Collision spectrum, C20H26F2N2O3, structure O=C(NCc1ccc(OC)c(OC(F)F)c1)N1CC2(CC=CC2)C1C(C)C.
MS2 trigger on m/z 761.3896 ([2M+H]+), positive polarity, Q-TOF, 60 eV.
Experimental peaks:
strong (>30%): 187.057 [C9H9F2O2+]
medium (5-30%): 178.123 [C11H16NO+] 381.198 [C20H27F2N2O3+] 152.144 [C10H18N+] 135.117 [C10H15+] 136.076 [C8H10NO+]
weak (<5%): 121.101 [C9H13+]
